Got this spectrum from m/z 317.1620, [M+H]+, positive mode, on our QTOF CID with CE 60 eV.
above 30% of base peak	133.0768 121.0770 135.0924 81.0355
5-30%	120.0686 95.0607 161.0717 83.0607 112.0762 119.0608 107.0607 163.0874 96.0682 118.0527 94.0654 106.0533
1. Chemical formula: C16H20N4O3
2. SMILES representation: CN1C(=O)CCC(C(=O)NCc2ccoc2)C1c1nccn1C
